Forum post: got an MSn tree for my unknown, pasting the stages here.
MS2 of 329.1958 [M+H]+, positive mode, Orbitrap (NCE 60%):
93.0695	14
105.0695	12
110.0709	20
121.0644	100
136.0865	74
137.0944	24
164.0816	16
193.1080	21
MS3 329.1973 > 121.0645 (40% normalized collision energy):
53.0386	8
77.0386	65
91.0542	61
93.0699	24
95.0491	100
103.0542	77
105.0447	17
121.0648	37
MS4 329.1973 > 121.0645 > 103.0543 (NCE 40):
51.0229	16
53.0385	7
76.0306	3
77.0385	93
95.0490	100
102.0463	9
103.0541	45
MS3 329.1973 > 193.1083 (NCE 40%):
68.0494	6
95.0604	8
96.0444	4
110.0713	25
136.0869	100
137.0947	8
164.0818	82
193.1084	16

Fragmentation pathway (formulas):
C18H25N4O2+ -(C10H16N4O)-> C8H9O+ -(H2O)-> C8H7+
C18H25N4O2+ -(C9H12O)-> C9H13N4O+
Deduce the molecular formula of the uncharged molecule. C18H24N4O2
Connectivity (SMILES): CCOc1ccccc1CCNC(=O)C1CCc2nc(C)nn2C1
